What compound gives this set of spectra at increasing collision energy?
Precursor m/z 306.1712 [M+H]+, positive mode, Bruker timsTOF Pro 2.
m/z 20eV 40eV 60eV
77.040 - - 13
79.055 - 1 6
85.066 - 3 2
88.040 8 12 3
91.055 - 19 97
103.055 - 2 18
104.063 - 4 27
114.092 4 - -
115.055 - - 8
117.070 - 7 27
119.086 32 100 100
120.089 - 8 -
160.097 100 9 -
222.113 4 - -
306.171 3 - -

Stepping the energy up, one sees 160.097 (C7H14NO3+) lose its lead to 119.086 (C9H11+).
- Main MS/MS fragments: 160.097 C7H14NO3+; 119.086 C9H11+; 117.070 C9H9+; 104.063 C8H8+; 103.055 C8H7+; 91.055 C7H7+; 88.040 C3H6NO2+; 77.040 C6H5+
- Write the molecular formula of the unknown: C17H23NO4
- Structure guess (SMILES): CCc1ccc(CC(=O)N(CC(=O)O)C2CCOCC2)cc1
